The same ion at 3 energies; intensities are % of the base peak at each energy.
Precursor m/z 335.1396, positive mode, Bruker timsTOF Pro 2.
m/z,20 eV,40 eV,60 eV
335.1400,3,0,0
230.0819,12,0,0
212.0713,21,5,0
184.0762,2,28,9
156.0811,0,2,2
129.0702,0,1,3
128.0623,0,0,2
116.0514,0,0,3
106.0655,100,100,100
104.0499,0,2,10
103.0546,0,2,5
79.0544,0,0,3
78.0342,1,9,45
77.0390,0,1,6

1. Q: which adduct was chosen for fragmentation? [M+H]+
2. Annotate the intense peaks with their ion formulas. 230.0819 C13H12NO3+, 212.0713 C13H10NO2+, 184.0762 C12H10NO+, 106.0655 C7H8N+, 104.0499 C7H6N+, 78.0342 C5H4N+
3. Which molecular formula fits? C20H18N2O3
4. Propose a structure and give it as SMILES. CC(OC(=O)c1nc(-c2ccccc2)oc1C1CC1)c1ccccn1
5. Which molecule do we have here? 1-(pyridin-2-yl)ethyl 5-cyclopropyl-2-phenyl-1,3-oxazole-4-carboxylate
